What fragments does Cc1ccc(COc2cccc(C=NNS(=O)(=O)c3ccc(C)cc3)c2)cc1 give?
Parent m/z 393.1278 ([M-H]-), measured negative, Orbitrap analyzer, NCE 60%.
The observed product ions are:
strong (>30%): 155.0165 [C7H7O2S-] 91.0547 [C7H7-] 63.9619 [O2S-]
medium (5-30%): 107.0496 [C7H7O-]
